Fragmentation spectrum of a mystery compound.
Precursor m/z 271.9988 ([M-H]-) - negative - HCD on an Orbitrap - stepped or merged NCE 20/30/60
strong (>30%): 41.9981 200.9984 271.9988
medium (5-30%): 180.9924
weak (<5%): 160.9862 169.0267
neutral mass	273.0071
precursor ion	C11H5F3NO2S-
fragments	200.9984 C9H4F3S-; 180.9924 C9H3F2S-; 169.0267 C9H4F3-; 41.9981 CNO-
diagnostic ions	41.9981 = cyanate
formula	C11H6F3NO2S
rdbe	8
class	Benzenoids > Benzene and substituted derivatives > Trifluoromethylbenzenes
groups	imide, thioether, benzene ring, trifluoromethyl
smiles	O=C1NC(=O)C(=Cc2cccc(C(F)(F)F)c2)S1
name	TCS-PIM-1-4a
